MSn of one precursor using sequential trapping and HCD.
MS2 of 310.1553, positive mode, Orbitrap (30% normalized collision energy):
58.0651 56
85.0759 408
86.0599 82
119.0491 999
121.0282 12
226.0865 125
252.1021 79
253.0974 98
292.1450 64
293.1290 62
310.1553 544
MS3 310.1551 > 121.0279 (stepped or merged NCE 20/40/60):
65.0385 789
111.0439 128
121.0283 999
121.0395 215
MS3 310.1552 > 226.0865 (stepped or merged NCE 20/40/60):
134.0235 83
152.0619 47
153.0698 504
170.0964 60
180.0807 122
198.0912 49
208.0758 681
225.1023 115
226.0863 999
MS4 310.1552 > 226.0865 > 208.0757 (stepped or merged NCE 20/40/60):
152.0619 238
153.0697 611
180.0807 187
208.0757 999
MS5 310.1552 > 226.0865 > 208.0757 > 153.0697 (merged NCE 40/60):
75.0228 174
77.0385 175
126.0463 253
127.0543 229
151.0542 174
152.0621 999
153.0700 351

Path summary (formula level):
C18H20N3O2+ -(C4H8N2)-> C14H12NO2+ -(H2O)-> C14H10NO+ -(C2HNO)-> C12H9+
1. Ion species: [M+H]+
2. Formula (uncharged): C18H19N3O2
3. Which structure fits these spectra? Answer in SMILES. Cc1ccc(-c2cc(N3CCN(C)CC3)c(C#N)c(=O)o2)cc1
